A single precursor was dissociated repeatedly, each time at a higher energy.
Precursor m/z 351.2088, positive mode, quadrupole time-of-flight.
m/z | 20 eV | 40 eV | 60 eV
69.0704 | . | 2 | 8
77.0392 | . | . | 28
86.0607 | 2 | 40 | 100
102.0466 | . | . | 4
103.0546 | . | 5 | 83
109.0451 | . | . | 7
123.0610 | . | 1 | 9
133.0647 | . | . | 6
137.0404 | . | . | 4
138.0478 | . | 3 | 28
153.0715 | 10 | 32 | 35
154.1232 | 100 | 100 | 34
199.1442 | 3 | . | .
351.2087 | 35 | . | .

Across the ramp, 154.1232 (C9H16NO+) is the base peak at the low end and 86.0607 (C4H8NO+) at the high end.
adduct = [M+H]+
fragments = 154.1232 C9H16NO+, 153.0715 C9H10FO+, 138.0478 C8H7FO+, 103.0546 C8H7+, 86.0607 C4H8NO+
formula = C19H27FN2O3
smiles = COc1cccc(F)c1C(C)NC(=O)C1COCCN1CC1CCC1
